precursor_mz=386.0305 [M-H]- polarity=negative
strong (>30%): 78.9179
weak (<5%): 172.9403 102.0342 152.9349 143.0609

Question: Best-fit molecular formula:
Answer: C18H15BrFN3O
Question: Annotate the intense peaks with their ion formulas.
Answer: 172.9403 C6H3BrF-, 78.9179 Br-
Question: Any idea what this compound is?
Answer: 4-bromo-N-(3,5-dimethyl-1-phenyl-1H-pyrazol-4-yl)-3-fluorobenzamide
Question: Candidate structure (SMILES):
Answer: Cc1nn(-c2ccccc2)c(C)c1NC(=O)c1ccc(Br)c(F)c1
Question: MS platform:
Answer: Bruker timsTOF Pro 2
Question: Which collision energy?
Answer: 60 eV
Question: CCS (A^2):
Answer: 199.3
